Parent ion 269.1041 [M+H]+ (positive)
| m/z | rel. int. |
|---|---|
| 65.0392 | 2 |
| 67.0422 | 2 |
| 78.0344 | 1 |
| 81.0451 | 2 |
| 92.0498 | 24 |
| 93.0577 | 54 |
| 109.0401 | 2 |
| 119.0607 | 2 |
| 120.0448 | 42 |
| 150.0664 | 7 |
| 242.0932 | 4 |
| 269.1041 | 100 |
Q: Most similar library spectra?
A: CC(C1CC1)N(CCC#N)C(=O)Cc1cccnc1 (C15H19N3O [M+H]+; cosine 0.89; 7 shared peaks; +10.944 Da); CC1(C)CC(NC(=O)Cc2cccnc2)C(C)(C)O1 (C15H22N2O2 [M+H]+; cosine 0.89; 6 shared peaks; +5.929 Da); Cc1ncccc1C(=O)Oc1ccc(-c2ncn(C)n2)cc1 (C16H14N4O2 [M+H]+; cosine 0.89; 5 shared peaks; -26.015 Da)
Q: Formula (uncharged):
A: C14H12N4O2
Q: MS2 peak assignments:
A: 150.0664 C7H8N3O+, 120.0448 C7H6NO+, 93.0577 C6H7N+, 92.0498 C6H6N+
Q: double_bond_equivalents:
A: 11
Q: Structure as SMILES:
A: Cc1noc2ncc(NC(=O)Cc3cccnc3)cc12
Q: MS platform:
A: Bruker timsTOF Pro 2
Q: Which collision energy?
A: stepped 20/40/60 eV
Q: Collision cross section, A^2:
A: 173.5
